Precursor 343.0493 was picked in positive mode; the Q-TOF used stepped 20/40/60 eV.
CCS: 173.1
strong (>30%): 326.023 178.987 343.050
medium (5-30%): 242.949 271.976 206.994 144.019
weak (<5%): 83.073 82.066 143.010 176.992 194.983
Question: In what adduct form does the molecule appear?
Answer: [M+H]+
Question: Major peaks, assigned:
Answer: 326.023 C12H12ClF3NO2S+; 242.949 C7H3ClF3O2S+; 178.987 C7H3ClF3+
Question: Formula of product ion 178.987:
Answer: C7H3ClF3+
Question: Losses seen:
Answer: H3N (ammonia) to 326.023
Question: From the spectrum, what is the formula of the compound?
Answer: C12H14ClF3N2O2S
Question: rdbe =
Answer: 5
Question: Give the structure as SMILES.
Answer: NC1CCN(S(=O)(=O)c2ccc(C(F)(F)F)cc2Cl)CC1
